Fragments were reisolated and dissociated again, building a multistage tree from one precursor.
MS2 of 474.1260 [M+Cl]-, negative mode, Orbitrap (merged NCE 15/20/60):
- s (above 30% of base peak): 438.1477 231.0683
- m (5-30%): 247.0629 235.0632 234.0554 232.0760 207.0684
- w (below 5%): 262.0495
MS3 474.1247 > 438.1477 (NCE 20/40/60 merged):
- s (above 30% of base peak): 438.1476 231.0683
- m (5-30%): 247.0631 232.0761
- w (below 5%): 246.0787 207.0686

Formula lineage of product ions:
C23H25ClN3O4S- -(ClH)-> C23H24N3O4S-
Which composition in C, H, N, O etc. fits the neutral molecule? C23H25N3O4S
Molecular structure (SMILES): O=c1[nH]c2c(c3ccccc13)Cc1cc(S(=O)(=O)NCCCN3CCOCC3)ccc1-2
